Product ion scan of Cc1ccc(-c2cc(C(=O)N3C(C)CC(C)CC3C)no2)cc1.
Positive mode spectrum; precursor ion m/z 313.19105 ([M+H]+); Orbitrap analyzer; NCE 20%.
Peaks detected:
over 30% at m/z 313.19110 [C19H25N2O2+] 229.09714 [C13H13N2O2+] 203.08137 [C11H11N2O2+] 69.06968 [C5H9+].
5 to 30% at m/z 295.14380 174.12720 158.09589 154.12244 [C9H16NO+] 119.04902 [C8H7O+] 112.03876 111.11662 [C8H15+].
up to 5% at m/z 255.11261 [C15H15N2O2+] 243.11292 [C14H15N2O2+] 186.09100 132.08029 [C9H10N+] 70.02881 [C3H4NO+].
